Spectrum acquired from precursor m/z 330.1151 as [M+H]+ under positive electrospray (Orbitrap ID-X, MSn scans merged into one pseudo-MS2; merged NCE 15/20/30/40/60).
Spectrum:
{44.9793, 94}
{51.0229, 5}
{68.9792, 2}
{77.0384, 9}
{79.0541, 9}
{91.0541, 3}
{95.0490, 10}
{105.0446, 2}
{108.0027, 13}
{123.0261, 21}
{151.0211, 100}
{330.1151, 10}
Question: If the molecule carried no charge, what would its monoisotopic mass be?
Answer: 329.1086
Question: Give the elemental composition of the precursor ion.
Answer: C18H20NO3S+
Question: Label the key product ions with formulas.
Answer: 151.0211 C8H7OS+; 123.0261 C7H7S+; 108.0027 C6H4S+; 77.0384 C6H5+; 44.9793 CHS+
Question: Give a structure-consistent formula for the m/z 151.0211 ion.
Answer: C8H7OS+
Question: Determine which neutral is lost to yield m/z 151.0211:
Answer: C10H13NO2
Question: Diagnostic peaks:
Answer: 77.0384 = phenyl
Question: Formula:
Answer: C18H19NO3S
Question: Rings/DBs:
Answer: 10
Question: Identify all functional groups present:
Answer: amide, thioether, benzene ring
Question: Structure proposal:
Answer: CCC1(C)Oc2ccc(NC(=O)c3ccccc3SC)cc2O1
